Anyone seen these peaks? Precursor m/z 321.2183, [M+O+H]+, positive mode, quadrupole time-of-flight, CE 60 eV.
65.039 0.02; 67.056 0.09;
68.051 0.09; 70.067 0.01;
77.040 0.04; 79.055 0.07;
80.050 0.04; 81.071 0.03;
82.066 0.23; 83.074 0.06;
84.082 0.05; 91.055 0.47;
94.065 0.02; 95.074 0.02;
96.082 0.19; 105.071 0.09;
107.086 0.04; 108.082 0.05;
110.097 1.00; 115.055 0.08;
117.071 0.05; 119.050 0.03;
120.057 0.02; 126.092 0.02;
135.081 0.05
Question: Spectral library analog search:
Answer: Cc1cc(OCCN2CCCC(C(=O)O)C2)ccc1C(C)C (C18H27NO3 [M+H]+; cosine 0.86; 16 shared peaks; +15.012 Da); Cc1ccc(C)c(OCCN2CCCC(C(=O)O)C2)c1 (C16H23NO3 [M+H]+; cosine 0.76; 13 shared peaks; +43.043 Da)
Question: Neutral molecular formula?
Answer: C18H28N2O2
Question: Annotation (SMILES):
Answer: Cc1cccc(OCCNC2CCCC2N2CCC(O)C2)c1
